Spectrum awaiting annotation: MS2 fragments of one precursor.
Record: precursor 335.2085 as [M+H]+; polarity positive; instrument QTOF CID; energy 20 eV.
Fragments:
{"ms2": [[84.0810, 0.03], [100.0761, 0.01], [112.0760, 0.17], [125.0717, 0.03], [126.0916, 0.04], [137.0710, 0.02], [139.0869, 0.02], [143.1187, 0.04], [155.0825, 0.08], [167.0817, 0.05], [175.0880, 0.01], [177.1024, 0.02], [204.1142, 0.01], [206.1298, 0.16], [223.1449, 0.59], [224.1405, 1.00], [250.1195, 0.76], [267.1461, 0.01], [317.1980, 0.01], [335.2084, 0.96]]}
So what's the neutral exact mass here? 334.2005
What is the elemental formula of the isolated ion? C17H27N4O3+
List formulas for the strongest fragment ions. 250.1195 C12H16N3O3+, 224.1405 C11H18N3O2+, 223.1449 C12H19N2O2+, 206.1298 C11H16N3O+, 112.0760 C6H10NO+
m/z 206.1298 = C11H16N3O+
How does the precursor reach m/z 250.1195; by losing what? C5H11N
Which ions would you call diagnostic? 84.0810 = tetrahydropyridinium (piperidine type)
What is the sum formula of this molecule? C17H26N4O3
DBE: 7
Structural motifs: amide; urea; piperidine
Can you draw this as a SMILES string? N(Cc1cc(C)on1)C(=O)C1CCCN(C(=O)NC2CCCC2)C1
State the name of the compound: N1-cyclopentyl-N3-[(5-methyl-1,2-oxazol-3-yl)methyl]piperidine-1,3-dicarboxamide
